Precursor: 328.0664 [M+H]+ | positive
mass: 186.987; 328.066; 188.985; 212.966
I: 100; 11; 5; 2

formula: C13H18BrN3O2
fragments: 186.987 C6H8BrN2+
smiles: COCC1(NC(=O)Nc2ccnc(C)c2Br)CCC1
instrument: Bruker timsTOF Pro 2
collision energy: 20 eV
ccs: 164.4
